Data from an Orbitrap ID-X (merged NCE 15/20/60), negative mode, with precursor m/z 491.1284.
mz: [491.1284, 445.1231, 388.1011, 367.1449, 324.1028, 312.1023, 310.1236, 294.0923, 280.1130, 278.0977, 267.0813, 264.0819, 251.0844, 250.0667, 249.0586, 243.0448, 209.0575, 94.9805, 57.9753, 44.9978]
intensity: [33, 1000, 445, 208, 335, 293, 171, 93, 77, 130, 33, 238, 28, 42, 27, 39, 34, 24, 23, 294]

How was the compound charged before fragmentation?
[M+HCOO]-
Top-ranked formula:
C22H23FN2O5S
Which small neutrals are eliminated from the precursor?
CH2O2 (formic acid from the adduct) to 445.1231
Which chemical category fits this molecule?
Phenylpropanoids and polyketides > 2-arylbenzofuran flavonoids
Structural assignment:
O=S(C)(=O)N(CCO)c1cc2oc(-c3ccc(F)cc3)c(C(=O)NC)c2cc1C1CC1
Molecule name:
Nesbuvir
